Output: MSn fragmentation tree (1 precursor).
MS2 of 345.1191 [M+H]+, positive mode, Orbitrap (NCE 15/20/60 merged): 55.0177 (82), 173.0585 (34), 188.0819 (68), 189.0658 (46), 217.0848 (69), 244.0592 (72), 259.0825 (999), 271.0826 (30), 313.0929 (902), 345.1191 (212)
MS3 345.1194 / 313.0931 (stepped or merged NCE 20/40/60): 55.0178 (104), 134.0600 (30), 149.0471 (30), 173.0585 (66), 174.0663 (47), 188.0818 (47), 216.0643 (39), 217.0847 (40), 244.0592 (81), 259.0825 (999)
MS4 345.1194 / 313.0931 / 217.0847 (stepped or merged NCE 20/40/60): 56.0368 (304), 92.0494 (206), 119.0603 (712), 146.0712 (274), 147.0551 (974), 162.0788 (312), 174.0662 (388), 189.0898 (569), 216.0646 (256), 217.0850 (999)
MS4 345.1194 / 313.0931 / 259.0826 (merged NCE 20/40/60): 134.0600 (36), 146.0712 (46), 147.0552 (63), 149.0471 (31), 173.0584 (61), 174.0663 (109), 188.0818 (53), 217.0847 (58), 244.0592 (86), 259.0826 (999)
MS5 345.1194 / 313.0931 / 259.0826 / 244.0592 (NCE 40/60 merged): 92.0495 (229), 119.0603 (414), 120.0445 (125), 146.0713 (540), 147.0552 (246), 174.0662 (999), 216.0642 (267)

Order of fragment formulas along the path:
C16H17N4O5+, minus CH4O gives C15H13N4O4+, minus C3H2O gives C12H11N4O3+, minus CH3 gives C11H8N4O3+
1. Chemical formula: C16H16N4O5
2. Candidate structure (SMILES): COC(=O)CCn1nc2c(=O)n(-c3ccc(OC)cc3)ccn2c1=O
